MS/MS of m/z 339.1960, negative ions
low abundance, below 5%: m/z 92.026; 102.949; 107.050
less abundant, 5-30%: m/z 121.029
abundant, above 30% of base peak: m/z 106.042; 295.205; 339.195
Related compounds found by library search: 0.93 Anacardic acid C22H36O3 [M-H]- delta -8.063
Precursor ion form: [M-H]-
Candidate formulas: C22H28O3 (-1.7 ppm), C13H30FN4O3P (-2.0 ppm), C17H31F3OS (-4.4 ppm), C16H33ClO5 (+4.8 ppm); 16 CHNOPSFCl formulas within 5 ppm
Write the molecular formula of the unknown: C22H28O3
Any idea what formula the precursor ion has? C22H27O3-
Main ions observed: 295.205 C21H27O-, 121.029 C7H5O2-, 106.042 C7H6O-, 92.026 C6H4O-
Loss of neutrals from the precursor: CO2 (carbon dioxide) to 295.205
What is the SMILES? CCCCCCCc1ccc(CCc2cccc(O)c2C(=O)O)cc1
Which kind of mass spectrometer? Orbitrap ID-X, MSn scans merged into one pseudo-MS2
Which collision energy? merged NCE 20/30/40/60
